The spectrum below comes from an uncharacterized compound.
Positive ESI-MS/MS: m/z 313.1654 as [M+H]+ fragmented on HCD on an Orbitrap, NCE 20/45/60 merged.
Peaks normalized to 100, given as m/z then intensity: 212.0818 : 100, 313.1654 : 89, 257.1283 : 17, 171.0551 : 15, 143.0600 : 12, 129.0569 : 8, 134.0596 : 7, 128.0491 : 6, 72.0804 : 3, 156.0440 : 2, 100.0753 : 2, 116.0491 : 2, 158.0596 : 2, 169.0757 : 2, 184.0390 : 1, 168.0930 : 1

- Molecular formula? C17H20N4O2
- Suggested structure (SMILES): CCN(CC)C(=O)Cn1ccc2ccc(-c3nnc(C)o3)cc21
